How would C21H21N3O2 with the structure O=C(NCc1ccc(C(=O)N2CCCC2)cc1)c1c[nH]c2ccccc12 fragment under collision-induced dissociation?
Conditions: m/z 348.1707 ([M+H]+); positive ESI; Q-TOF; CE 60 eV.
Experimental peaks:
Ion m/z|Int.|label
89.0386|132|C7H5+
90.0465|285|C7H6+
91.0544|1000|C7H7+
116.0499|177|C8H6N+
118.0416|316|
118.0654|217|C8H8N+
144.0449|542|C9H6NO+
160.1124|818|C11H14N+
CCS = 195.9
